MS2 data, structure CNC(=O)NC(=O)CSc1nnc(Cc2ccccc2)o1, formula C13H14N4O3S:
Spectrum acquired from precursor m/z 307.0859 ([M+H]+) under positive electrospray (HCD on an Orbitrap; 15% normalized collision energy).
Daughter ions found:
115.0501:41 [C4H7N2O2+]
117.0698:5
132.0226:2 [C3H6N3OS+]
173.0712:7
191.0815:7
233.0381:3 [C11H9N2O2S+]
250.0646:18 [C11H12N3O2S+]
276.0440:100 [C12H10N3O3S+]
